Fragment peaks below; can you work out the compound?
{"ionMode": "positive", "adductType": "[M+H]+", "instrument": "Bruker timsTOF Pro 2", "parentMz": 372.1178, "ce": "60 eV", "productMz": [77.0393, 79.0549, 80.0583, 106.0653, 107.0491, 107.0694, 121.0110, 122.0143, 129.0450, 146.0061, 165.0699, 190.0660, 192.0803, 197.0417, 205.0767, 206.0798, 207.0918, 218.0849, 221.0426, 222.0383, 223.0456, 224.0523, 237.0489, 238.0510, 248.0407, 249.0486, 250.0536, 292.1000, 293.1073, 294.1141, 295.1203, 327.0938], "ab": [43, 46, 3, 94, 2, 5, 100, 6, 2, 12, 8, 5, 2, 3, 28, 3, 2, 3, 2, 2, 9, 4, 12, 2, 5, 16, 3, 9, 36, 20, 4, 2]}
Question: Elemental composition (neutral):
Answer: C22H17N3OS
Question: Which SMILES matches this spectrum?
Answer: NC(=O)C(Sc1nnc(-c2ccccc2)c2ccccc12)c1ccccc1
